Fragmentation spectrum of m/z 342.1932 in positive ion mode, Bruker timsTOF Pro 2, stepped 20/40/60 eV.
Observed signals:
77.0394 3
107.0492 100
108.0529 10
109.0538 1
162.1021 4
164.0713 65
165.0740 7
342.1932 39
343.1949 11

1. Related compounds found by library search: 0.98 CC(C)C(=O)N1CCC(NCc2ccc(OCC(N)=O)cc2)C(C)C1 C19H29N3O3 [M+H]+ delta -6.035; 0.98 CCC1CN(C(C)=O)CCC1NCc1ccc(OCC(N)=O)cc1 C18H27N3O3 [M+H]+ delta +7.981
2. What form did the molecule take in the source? [M+H]+
3. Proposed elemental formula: C18H23N5O2
4. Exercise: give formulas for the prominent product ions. 164.0713 C9H10NO2+, 162.1021 C9H12N3+, 107.0492 C7H7O+, 77.0394 C6H5+
5. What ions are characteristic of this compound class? 107.0492 = hydroxybenzyl; 77.0394 = phenyl
6. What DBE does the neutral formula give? 10
7. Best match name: 2-[4-({[1-(pyridazin-3-yl)piperidin-3-yl]amino}methyl)phenoxy]acetamide
8. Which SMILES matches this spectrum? c1cc(CNC2CCCN(c3cccnn3)C2)ccc1OCC(N)=O
